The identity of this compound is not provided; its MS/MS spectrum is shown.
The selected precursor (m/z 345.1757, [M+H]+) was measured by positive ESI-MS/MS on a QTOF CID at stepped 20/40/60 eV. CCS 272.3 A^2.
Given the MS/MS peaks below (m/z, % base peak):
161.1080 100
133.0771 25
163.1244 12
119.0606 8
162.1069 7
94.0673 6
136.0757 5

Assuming [M+H]+, what neutral mass results? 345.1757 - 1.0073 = 344.1684 Da.
Exam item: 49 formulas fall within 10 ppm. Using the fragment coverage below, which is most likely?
C18H24N4OS +3.9 ppm, 100%
C20H22F2N2O -4.6 ppm, 100%
C15H28N4OS2 -5.9 ppm, 100%
C15H22F2N4O3 +7.1 ppm, 100%
C17H23F3N2O2 -8.0 ppm, 100%
C20H22F2N2O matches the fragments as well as C18H24N4OS; still, the formula is C18H24N4OS (+3.9 ppm, RDBE 9).
Explained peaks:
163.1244 C10H15N2+, loss of C8H10N2OS
161.1080 C10H13N2+, loss of C8H12N2OS
133.0771 C8H9N2+, loss of C10H16N2OS
119.0606 C7H7N2+, loss of C11H18N2OS
Everything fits 3-(4-methyl-1,3-thiazol-2-yl)-4-{[6-(pyrrolidin-1-yl)pyridin-3-yl]methyl}morpholine, C18H24N4OS, SMILES Cc1csc(C2COCCN2Cc2ccc(N3CCCC3)nc2)n1.
